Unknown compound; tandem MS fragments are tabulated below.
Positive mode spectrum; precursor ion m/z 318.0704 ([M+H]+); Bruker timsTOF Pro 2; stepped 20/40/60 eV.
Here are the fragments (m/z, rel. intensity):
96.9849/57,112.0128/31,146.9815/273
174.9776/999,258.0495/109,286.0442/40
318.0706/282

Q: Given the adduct [M+H]+, what is the neutral mass? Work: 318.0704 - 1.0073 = 317.0631 Da.
Mass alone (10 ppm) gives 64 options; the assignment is C14H14ClF2NO3, error +0.3 ppm, RDBE 7.
Product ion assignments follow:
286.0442 C13H11ClF2NO2+, loss of methanol (CH4O)
258.0495 C12H11ClF2NO+, loss of C2H4O2
174.9776 C7H2ClF2O+, loss of C7H13NO2
146.9815 C6H2ClF2+, loss of C8H13NO3
112.0128 C6H2F2+, loss of C8H13ClNO3
Q: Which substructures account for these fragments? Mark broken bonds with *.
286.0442 *C(=O)C1CCN(C(=O)c2cc(F)c(F)cc2Cl)CC1
258.0495 *C1CCN(C(=O)c2cc(F)c(F)cc2Cl)CC1
174.9776 *C(=O)c1cc(F)c(F)cc1Cl
146.9815 *c1cc(F)c(F)cc1Cl
Everything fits COC(=O)C1CCN(C(=O)c2cc(F)c(F)cc2Cl)CC1, a C14H14ClF2NO3 molecule.
